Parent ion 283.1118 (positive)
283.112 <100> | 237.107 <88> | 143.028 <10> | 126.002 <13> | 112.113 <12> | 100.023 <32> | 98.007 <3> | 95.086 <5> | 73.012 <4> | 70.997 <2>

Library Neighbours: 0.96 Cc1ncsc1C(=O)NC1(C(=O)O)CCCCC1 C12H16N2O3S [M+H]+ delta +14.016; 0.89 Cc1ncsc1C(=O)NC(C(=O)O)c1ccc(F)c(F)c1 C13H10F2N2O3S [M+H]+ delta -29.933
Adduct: [M+H]+
Formula: C13H18N2O3S
Fragments: 237.107 C12H17N2OS+; 126.002 C5H4NOS+; 100.023 C4H6NS+
Rdbe: 6
Smiles: Cc1ncsc1C(=O)NC1(C(=O)O)CCC(C)CC1
Instrument: Bruker timsTOF Pro 2
Collision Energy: stepped 20/40/60 eV
Ccs: 169.6
